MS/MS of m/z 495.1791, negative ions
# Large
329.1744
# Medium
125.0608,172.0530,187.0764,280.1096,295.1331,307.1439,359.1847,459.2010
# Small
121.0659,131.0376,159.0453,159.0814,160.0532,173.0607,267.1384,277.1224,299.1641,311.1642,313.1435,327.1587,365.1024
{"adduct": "[M+Cl]-", "neutral_mass": "460.2097", "formula": "C25H32O8", "name": "Prednisolone hemisuccinate", "smiles": "CC12C=CC(=O)C=C1CCC1C2C(O)CC2(C)C1CCC2(O)C(=O)COC(=O)CCC(=O)O", "instrument": "Orbitrap ID-X", "collision_energy": "stepped or merged NCE 20/60"}
